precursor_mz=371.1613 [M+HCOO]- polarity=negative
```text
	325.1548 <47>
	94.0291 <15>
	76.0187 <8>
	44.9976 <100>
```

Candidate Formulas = C19H22N2O3 (+0.2 ppm), C14H23ClN6O (+2.8 ppm), C16H23FN2O4 (-3.3 ppm), C14H22F4N2O2 (+4.2 ppm); 20 CHNOPSFCl formulas within 5 ppm
Formula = C19H22N2O3
Fragments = 325.1548 C19H21N2O3-, 94.0291 C5H4NO-, 76.0187 C5H2N-
Smiles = CC(NC(=O)c1ccc(OC2CCOCC2)nc1)c1ccccc1
Instrument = Orbitrap ID-X
Collision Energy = stepped or merged NCE 15/20/60
